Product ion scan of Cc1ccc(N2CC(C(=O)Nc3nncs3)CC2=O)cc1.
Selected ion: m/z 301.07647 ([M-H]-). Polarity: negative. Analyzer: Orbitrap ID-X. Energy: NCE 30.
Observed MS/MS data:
intense [> 30 %]: m/z 242.09242
moderate [5–30 %]: m/z 301.07541 [C14H13N4O2S-] 123.01930 [C5H3N2O2-] 57.97510 182.00214 [C6H4N3O2S-]
faint [≤ 5 %]: m/z 188.07088 [C11H10NO2-] 96.00843 [C4H2NO2-]
